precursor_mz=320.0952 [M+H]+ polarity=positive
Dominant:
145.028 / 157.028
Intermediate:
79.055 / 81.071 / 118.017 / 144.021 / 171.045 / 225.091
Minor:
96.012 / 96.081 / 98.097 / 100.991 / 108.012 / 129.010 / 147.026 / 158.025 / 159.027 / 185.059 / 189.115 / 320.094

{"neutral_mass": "319.0870", "candidate_formulas": "C10H23Cl2N3O2S (-2.8 ppm), C11H18ClN5O2S (+3.0 ppm), C12H10F5N5 (+7.2 ppm), C14H14FN5OS (-7.5 ppm); 57 CHNOPSFCl formulas within 10 ppm", "formula": "C11H18ClN5O2S", "fragments": "225.091 C10H14ClN4+; 81.071 C6H9+; 79.055 C6H7+", "smiles": "CS(=O)(=O)NC1CCCC1CNc1ncnc(N)c1Cl", "name": "N-(2-{[(6-amino-5-chloropyrimidin-4-yl)amino]methyl}cyclopentyl)methanesulfonamide", "instrument": "Bruker timsTOF Pro 2", "collision_energy": "40 eV", "ccs": "167.1"}
